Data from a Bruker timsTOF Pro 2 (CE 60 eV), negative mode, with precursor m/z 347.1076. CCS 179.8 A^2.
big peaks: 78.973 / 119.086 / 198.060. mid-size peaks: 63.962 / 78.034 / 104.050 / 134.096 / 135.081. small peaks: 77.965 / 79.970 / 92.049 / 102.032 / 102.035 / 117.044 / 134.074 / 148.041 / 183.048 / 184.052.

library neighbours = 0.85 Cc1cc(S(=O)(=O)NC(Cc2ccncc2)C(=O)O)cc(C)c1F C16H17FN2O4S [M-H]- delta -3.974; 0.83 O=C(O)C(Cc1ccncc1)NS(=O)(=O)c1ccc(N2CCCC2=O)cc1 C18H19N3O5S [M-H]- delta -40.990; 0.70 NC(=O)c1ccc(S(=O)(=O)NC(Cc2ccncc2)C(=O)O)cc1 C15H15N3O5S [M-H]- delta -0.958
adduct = [M-H]-
neutral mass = 348.1144
candidate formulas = C17H20N2O4S (+1.4 ppm), C11H21N6O3PS (+4.4 ppm), C9H16F4N6O4 (-5.9 ppm), C16H23F2O2PS (+7.0 ppm), C13H22ClN4O3P (+8.8 ppm); 92 CHNOPSFCl formulas within 10 ppm
formula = C17H20N2O4S
fragments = 198.060 C9H12NO2S-; 119.086 C9H11-; 104.050 C7H6N-; 78.973 HNO2S-; 78.034 C5H4N-
groups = carboxylic acid; sulfonamide; benzene ring; pyridine
name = 3-(pyridin-4-yl)-2-(2,4,6-trimethylbenzenesulfonamido)propanoic acid
smiles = Cc1cc(C)c(S(=O)(=O)NC(Cc2ccncc2)C(=O)O)c(C)c1
